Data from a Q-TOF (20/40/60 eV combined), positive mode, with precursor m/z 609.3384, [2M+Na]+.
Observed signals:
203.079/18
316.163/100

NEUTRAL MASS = 293.1739
FORMULA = C15H23N3O3
RDBE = 6
NAME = 2-[(1-cyclopentyl-1H-pyrazol-3-yl)formamido]-4-methylpentanoic acid
SMILES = CC(C)CC(NC(=O)c1ccn(C2CCCC2)n1)C(=O)O
